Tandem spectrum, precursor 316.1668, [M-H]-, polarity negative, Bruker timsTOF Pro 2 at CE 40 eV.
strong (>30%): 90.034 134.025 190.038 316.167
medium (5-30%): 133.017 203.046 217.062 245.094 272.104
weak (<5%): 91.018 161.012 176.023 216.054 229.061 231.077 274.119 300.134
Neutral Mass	317.1739
Precursor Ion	C17H22N3O3-
Fragments	190.038 C9H6N2O3-, 134.025 C7H4NO2-, 90.034 C6H4N-
Formula	C17H23N3O3
Groups	amide; tertiary amine; benzene ring; piperidine
Smiles	CC(C)N1CCCC(CNC(=O)c2cccc3oc(=O)[nH]c23)C1
Name	2-oxo-N-{[1-(propan-2-yl)piperidin-3-yl]methyl}-2,3-dihydro-1,3-benzoxazole-4-carboxamide
